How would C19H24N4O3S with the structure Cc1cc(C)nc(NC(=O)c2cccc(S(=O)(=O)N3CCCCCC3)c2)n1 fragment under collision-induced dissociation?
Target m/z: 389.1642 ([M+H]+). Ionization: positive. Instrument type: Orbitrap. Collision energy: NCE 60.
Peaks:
STRONG (30-100%) | 105.033 [C7H5O+]; 121.028; 125.071; 168.995 [C7H5O3S+]; 190.122
MEDIUM (5-30%) | 66.033; 67.029; 82.065 [C5H8N+]; 98.096 [C6H12N+]; 104.025; 107.060 [C6H7N2+]; 120.020; 227.105; 266.084 [C13H16NO3S+]
WEAK (0-5%) | 77.038 [C6H5+]; 189.115
